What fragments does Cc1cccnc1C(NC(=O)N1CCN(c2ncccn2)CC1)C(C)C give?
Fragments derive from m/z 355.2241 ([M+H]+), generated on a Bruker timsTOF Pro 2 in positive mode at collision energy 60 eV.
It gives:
148.113:100[C10H14N+] 107.073:40[C7H9N+] 106.066:35[C7H8N+] 118.066:33 132.081:15[C9H10N+] 133.089:14[C9H11N+] 122.072:10[C6H8N3+] 120.081:6 92.050:5[C6H6N+] 148.064:4[C6H6N5+] 79.055:3
CCS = 190.8
